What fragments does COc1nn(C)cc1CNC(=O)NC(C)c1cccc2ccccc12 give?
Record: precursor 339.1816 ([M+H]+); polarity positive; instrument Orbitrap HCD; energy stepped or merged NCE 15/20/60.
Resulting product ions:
- faint: 155.085 [C12H11+]
- moderate: 125.071 [C6H9N2O+] 98.047 [C4H6N2O+]
- intense: 113.071 [C5H9N2O+]
